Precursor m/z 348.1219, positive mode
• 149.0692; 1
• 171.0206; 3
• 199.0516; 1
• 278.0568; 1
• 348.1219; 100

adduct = [M+H]+
formula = C16H18ClN5O2
precursor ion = C16H19ClN5O2+
groups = methoxy, benzene ring, aryl chloride
smiles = CCOc1c(Cl)cc(CNc2ccc3nc(C)nn3n2)cc1OC
instrument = Orbitrap ID-X
collision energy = NCE 20%
